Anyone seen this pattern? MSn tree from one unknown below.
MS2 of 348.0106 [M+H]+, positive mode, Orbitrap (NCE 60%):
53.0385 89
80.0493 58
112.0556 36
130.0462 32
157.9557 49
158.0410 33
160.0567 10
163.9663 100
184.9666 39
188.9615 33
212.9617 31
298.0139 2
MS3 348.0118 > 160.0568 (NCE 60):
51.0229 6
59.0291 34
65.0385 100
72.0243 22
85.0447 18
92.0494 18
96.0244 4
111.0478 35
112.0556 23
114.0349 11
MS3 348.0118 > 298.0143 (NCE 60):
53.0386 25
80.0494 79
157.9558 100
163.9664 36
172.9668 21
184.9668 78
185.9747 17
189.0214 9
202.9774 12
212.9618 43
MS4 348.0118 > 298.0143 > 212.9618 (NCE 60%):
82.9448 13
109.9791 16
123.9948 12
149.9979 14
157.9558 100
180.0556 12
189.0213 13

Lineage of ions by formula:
C13H10Cl2F2N3O2+ -(C6H2Cl2N2O)-> C7H8F2NO+
C13H10Cl2F2N3O2+ -(CF2)-> C12H10Cl2N3O2+
Q: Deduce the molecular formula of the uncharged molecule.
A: C13H9Cl2F2N3O2
Q: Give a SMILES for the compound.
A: O=C(Nc1ncc(Cl)cc1Cl)c1oc(C2CC2)nc1C(F)F
